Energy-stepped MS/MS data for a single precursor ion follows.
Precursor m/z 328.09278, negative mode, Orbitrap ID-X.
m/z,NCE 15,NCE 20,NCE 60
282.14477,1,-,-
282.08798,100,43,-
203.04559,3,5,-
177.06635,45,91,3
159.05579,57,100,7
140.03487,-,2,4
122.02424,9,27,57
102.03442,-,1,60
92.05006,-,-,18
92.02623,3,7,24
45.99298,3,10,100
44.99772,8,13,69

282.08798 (C15H12N3O3-) is most intense at low collision energy but is overtaken by 45.99298 (NO2-) at high collision energy.
1. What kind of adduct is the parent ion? [M+HCOO]-
2. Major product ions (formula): 282.08798 C15H12N3O3-; 177.06635 C9H9N2O2-; 159.05579 C9H7N2O-; 122.02424 C6H4NO2-; 102.03442 C7H4N-; 92.05006 C6H6N-; 45.99298 NO2-
3. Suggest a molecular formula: C15H13N3O3
4. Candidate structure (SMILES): CN1C(=O)c2ccccc2NC1c1ccc([N+](=O)[O-])cc1
